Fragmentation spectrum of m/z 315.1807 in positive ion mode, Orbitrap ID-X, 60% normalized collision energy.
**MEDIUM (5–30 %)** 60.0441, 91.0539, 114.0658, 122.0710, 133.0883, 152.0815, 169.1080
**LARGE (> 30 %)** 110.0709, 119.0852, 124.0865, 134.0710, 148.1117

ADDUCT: [M+H]+
NEUTRAL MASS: 314.1743
FORMULA: C17H22N4O2
FRAGMENTS: 148.1117 C10H14N+, 134.0710 C7H8N3+, 124.0865 C6H10N3+, 119.0852 C9H11+, 110.0709 C5H8N3+
DIAGNOSTIC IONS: 91.0539 = benzyl/tropylium
NAME: rac-2-(3,4-dimethylphenyl)-N-[(3R,4R)-4-(5-methyl-1H-1,2,4-triazol-3-yl)oxolan-3-yl]acetamide
SMILES: Cc1nc(C2COCC2NC(=O)Cc2ccc(C)c(C)c2)n[nH]1
